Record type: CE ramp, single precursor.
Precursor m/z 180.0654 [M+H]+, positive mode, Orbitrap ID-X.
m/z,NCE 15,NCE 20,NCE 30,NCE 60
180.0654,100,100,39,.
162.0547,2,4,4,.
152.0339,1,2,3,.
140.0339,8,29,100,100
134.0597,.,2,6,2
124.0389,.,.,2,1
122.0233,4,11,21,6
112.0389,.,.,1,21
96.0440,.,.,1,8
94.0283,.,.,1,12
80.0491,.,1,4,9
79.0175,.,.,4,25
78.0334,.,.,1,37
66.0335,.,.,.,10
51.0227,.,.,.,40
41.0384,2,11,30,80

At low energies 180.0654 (C9H10NO3+) dominates the spectrum; 140.0339 (C6H6NO3+) does so at high energies.
- Can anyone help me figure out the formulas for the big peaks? 140.0339 C6H6NO3+; 122.0233 C6H4NO2+; 112.0389 C5H6NO2+; 94.0283 C5H4NO+; 79.0175 C5H3O+; 78.0334 C5H4N+; 66.0335 C4H4N+; 41.0384 C3H5+
- What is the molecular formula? C9H9NO3
- Assigned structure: O=C(O)c1ccc(=O)n(C2CC2)c1
